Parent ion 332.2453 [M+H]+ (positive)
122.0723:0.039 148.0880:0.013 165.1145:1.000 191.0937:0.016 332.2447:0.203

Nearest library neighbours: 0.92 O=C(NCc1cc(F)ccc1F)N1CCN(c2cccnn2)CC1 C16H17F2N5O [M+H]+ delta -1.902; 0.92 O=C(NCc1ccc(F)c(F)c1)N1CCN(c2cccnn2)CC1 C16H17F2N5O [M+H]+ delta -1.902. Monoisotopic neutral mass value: 331.2372. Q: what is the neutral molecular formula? C18H29N5O. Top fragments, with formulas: 165.1145 C8H13N4+; 122.0723 C6H8N3+. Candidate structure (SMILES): CCCC1CCC(NC(=O)N2CCN(c3cccnn3)CC2)CC1. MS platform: Bruker timsTOF Pro 2. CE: 20 eV. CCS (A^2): 185.2.
